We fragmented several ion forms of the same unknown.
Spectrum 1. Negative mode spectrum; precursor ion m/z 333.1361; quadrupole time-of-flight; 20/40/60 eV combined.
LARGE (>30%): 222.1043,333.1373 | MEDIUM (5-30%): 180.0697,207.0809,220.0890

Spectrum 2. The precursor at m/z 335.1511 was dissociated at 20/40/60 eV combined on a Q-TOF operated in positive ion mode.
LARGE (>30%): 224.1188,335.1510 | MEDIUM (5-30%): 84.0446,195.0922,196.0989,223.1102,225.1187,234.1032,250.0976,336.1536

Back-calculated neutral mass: 334.1434 from 333.1361 as [M-H]-, 334.1438 from 335.1511 as [M+H]+.
From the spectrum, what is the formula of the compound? C19H18N4O2. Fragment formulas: from the [M+H]+ precursor, 250.0976 C15H12N3O+; 234.1032 C15H12N3+; 224.1188 C14H14N3+; 195.0922 C13H11N2+; 84.0446 C4H6NO+. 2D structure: Cn1c(-c2cccc(NC(=O)C3CCC(=O)N3)c2)nc2ccccc21.
